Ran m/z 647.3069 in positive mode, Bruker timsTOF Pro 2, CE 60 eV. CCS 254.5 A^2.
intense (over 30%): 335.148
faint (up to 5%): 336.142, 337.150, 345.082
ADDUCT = [2M+Na]+
FORMULA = C17H20N4O2
